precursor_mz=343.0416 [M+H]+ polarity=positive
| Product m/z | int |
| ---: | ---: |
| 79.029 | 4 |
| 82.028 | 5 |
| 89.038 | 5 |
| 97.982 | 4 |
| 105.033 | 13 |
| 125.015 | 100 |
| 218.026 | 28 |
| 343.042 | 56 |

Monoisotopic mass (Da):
342.0342
Molecular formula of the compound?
C16H11ClN4OS
Main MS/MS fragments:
218.026 C9H6N4OS+, 125.015 C7H6Cl+, 89.038 C7H5+
Identify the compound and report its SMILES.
Clc1cccc(CSc2nnc3ccc(-c4ccco4)nn23)c1
Instrument:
Orbitrap ID-X
CE:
NCE 20/45/60 merged
